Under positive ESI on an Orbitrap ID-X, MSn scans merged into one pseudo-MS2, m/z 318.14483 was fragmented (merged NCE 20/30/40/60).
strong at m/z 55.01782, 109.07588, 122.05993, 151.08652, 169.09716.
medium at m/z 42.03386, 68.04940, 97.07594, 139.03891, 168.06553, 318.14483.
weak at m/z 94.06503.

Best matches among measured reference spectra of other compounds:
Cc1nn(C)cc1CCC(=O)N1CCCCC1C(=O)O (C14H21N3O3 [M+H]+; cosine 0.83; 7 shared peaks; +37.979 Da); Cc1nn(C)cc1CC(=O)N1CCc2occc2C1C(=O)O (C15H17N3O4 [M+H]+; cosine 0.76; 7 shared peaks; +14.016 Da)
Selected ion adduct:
[M+H]+
Give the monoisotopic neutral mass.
317.1376
Elemental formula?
C16H19N3O4
Deduced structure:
c1(C)nn(C)cc1CCC(=O)N1CCc2occc2C1C(=O)O
